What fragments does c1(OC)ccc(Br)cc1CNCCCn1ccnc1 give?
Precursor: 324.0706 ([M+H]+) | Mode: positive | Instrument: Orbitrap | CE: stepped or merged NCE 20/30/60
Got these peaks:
90.0464 = 8 "C7H6+"
91.0542 = 5 "C7H7+"
92.0620 = 16 "C7H8+"
120.0570 = 6 "C8H8O+"
168.9649 = 51 "C7H6Br+"
170.9806 = 10 "C7H8Br+"
186.9755 = 6 "C7H8BrO+"
196.9711 = 12
198.9752 = 100 "C8H8BrO+"
256.0333 = 90 "C11H15BrNO+"
267.0129 = 3
324.0708 = 27 "C14H19BrN3O+"
